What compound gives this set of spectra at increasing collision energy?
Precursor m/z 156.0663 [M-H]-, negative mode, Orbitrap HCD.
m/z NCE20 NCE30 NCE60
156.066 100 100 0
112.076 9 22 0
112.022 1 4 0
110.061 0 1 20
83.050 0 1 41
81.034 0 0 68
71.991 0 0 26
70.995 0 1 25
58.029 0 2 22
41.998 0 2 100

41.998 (CNO-) becomes the base peak at high energy, while 156.066 (C7H10NO3-) holds that role at low energy.
Formula	C7H11NO3
Smiles	C1CCCC(C(=O)O)NC1=O
Name	7-oxoazepane-2-carboxylic acid
